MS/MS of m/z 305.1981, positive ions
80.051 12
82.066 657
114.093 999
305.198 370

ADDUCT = [M+H]+
FORMULA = C16H24N4O2
NAME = 1-[(2S,4S)-4-methoxy-1-methylpyrrolidine-2-carbonyl]-4-(pyridin-2-yl)piperazine
SMILES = C(=O)(C1CC(OC)CN1C)N1CCN(c2ccccn2)CC1
INSTRUMENT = Bruker timsTOF Pro 2
COLLISION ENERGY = stepped 20/40/60 eV
CCS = 172.9
